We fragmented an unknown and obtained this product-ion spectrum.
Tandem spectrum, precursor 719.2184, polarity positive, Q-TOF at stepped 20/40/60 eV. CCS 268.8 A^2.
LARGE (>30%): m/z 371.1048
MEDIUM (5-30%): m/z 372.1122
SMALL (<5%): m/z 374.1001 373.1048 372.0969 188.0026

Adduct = [2M+Na]+
Formula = C17H20N2O4S
Smiles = CNS(=O)(=O)c1cc(C(=O)N2CCC(c3ccccc3C)C2)co1
